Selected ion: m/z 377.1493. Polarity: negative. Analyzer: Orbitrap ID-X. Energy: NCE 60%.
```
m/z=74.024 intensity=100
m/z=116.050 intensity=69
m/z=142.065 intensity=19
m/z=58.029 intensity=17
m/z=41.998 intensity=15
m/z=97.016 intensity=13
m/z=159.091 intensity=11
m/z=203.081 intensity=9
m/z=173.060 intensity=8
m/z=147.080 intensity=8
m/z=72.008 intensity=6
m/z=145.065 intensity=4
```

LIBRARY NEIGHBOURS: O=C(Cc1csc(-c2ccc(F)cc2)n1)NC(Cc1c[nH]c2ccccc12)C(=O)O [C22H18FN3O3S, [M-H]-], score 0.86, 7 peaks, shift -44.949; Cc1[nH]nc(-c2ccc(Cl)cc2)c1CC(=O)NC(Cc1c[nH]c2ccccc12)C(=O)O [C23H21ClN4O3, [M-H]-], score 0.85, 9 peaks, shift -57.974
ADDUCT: [M-H]-
FORMULA: C22H22N2O4
FRAGMENTS: 203.081 C11H11N2O2-; 159.091 C10H11N2-; 142.065 C10H8N-; 116.050 C8H6N-; 97.016 C4H3NO2-; 74.024 C2H4NO2-; 58.029 C2H4NO-; 41.998 CNO-
CLASS: Carboxylic acids and derivatives
SMILES: c1(CCC(=O)NC(Cc2c[nH]c3ccccc23)C(=O)O)ccc2c(c1)CCO2
